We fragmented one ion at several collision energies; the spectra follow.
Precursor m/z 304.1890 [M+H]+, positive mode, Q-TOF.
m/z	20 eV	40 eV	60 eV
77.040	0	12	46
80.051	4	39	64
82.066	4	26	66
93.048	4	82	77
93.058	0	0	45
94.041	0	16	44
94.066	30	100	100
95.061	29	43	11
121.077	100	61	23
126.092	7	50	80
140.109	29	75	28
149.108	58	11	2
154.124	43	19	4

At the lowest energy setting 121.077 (C7H9N2+) is the base peak; at the highest, 94.066 (C6H8N+) is.
Question: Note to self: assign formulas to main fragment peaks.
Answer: 154.124 C9H16NO+, 149.108 C9H13N2+, 140.109 C8H14NO+, 126.092 C7H12NO+, 121.077 C7H9N2+, 95.061 C5H7N2+, 94.066 C6H8N+, 93.058 C6H7N+
Question: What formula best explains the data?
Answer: C14H21N7O
Question: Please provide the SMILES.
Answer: CC1CN(C2CCN(c3ccc4nnnn4n3)CC2)CCO1
